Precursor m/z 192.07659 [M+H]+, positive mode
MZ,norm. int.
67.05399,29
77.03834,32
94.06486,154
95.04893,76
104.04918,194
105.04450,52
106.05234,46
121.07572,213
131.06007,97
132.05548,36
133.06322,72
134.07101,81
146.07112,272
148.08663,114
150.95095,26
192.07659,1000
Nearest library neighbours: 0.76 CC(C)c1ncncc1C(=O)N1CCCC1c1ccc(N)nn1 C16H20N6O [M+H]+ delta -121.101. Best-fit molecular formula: C9H9N3O2. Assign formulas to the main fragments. 148.08663 C8H10N3+, 146.07112 C8H8N3+, 134.07101 C7H8N3+, 133.06322 C7H7N3+, 131.06007 C8H7N2+. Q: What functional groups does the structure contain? carboxylic acid, pyridine, pyrazole. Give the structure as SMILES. c1c2cc(C)cnc2nn1CC(=O)O. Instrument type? Orbitrap ID-X. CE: stepped or merged NCE 20/45/60.
